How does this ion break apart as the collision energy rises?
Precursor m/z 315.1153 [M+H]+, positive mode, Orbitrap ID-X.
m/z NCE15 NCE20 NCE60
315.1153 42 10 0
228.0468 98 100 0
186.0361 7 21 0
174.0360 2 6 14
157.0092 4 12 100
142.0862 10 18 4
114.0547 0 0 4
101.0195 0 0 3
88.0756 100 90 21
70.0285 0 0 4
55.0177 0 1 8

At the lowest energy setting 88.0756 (C4H10NO+) is the base peak; at the highest, 157.0092 (C7H3F2O2+) is.
- Can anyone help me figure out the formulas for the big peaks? 228.0468 C10H8F2NO3+; 186.0361 C8H6F2NO2+; 174.0360 C7H6F2NO2+; 157.0092 C7H3F2O2+; 142.0862 C7H12NO2+; 88.0756 C4H10NO+
- What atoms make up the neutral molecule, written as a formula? C14H16F2N2O4
- Which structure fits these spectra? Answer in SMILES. O=C(NCCC(=O)N1CCOCC1)c1c(F)ccc(O)c1F
